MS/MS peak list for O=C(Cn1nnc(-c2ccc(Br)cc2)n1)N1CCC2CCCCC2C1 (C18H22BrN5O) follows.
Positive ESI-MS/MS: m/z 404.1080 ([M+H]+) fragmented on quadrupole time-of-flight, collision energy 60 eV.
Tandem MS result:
strong (>30%): 152.1437 [C10H18N+] 138.1279 [C9H16N+] 109.1015 [C8H13+] 95.0855 [C7H11+] 81.0701 [C6H9+] 67.0546 [C5H7+]
medium (5-30%): 166.1233 [C10H16NO+] 93.0701 [C7H9+] 79.0544 [C6H7+]
CCS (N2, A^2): 198.1
